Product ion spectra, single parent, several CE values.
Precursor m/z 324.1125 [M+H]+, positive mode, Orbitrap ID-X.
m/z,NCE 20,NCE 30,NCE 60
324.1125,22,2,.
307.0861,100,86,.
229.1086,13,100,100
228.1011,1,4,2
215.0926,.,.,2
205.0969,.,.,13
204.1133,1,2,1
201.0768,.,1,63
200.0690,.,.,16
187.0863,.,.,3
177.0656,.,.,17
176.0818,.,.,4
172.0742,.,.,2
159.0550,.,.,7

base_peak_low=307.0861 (C13H15N4O3S+); base_peak_high=229.1086 (C12H13N4O+)
1. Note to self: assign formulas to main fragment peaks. 307.0861 C13H15N4O3S+; 229.1086 C12H13N4O+; 201.0768 C10H9N4O+; 200.0690 C10H8N4O+
2. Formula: C13H17N5O3S
3. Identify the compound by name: N-{amino[(6-ethoxy-4-methyl-2-quinazolinyl)amino]methylene}methanesulfonamide
4. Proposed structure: c1(C)nc(NC(N)=NS(C)(=O)=O)nc2ccc(OCC)cc12
